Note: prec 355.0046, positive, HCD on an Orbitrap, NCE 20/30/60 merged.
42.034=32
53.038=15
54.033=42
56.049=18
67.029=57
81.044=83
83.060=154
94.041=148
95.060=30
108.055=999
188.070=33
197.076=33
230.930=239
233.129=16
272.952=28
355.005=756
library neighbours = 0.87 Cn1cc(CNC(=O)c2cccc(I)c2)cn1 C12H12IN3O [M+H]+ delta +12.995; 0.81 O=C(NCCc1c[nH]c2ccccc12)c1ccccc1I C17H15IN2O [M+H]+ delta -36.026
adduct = [M+H]+
neutral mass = 353.9978
formula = C12H11IN4O
fragments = 230.930 C7H4IO+, 108.055 C5H6N3+, 83.060 C4H7N2+, 81.044 C4H5N2+, 67.029 C3H3N2+
smiles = Cn1nccc1C=NNC(=O)c1ccccc1I
